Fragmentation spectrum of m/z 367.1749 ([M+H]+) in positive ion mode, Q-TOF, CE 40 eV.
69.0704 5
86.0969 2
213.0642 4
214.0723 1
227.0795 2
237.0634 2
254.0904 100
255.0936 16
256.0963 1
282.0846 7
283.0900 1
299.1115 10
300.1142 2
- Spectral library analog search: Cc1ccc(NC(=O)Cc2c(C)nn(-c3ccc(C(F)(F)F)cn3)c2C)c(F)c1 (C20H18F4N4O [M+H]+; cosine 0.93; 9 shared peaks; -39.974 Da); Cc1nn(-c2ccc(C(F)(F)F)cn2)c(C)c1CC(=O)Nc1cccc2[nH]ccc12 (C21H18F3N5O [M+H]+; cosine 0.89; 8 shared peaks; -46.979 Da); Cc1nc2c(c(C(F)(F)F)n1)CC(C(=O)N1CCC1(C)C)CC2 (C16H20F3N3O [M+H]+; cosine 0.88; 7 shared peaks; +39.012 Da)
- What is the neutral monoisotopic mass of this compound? 366.1667
- Composition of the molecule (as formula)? C18H21F3N4O
- Ring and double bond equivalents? 9
- Functional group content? amide, pyridine, pyrazole, trifluoromethyl
- Tentative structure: c1nc(-n2nc(C)c(CC(=O)NC(C)C3CC3)c2C)ccc1C(F)(F)F
